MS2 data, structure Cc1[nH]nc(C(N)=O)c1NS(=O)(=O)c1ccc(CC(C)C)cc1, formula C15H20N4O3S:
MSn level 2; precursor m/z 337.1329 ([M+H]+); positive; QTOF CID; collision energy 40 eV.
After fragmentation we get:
91.0557 11
96.0567 47
105.0711 4
123.0435 50
133.1018 5
139.0220 18
140.0702 100
160.1129 21
161.0980 89
181.0688 13
212.0818 7
320.1056 3
CCS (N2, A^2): 178.5
